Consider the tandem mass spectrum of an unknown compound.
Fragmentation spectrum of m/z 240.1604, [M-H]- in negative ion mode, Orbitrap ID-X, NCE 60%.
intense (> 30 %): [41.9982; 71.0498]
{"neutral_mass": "241.1678", "precursor_ion": "C13H22NO3-", "fragments": "71.0498 C4H7O-, 41.9982 CNO-", "diagnostic_ions": "41.9982 = cyanate", "formula": "C13H23NO3", "rdbe": "3", "class": "Lipids and lipid-like molecules > Fatty Acyls > Fatty amides", "groups": "amide, alcohol", "smiles": "CC=CC=C(C)C(=O)NC(CO)C(C)(O)CC"}
